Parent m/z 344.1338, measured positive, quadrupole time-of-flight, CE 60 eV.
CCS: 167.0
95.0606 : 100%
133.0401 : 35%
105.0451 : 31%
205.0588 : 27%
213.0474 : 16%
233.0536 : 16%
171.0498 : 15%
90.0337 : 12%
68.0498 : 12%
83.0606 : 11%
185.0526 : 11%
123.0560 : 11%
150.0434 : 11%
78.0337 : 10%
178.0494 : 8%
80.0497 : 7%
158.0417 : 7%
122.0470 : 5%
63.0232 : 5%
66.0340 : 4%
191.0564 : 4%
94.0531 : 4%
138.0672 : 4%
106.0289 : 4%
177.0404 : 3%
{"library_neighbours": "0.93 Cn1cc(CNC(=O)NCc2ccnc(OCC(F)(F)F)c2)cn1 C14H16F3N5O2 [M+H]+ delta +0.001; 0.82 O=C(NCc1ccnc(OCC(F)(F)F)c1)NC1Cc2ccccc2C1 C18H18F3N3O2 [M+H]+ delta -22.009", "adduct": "[M+H]+", "formula": "C14H16F3N5O2", "fragments": "133.0401 C7H5N2O+; 105.0451 C6H5N2+; 95.0606 C5H7N2+", "groups": "urea, pyridine, pyrazole, trifluoromethyl", "smiles": "Cc1n[nH]cc1CNC(=O)NCc1ccnc(OCC(F)(F)F)c1"}
